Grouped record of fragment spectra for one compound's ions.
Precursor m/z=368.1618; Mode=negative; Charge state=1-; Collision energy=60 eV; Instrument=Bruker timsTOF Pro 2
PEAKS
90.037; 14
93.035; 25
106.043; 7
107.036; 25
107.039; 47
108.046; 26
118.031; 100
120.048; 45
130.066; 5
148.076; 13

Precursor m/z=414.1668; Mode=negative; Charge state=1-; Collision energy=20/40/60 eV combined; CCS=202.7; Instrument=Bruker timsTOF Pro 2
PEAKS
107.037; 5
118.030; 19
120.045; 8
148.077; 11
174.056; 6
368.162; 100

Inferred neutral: 369.1691 from 368.1618 as [M-H]-; 369.1686 from 414.1668 as [M+HCOO]-
Q: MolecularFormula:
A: C20H23N3O4
Q: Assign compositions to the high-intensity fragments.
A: from the [M+HCOO]- precursor, 368.162 C20H22N3O4-; 174.056 C10H8NO2-; 148.077 C9H10NO-; 120.045 C7H6NO-; 118.030 C7H4NO-
Q: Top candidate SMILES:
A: O=C(CN1CCOc2ccccc21)NC1CCN(C(=O)c2ccco2)CC1
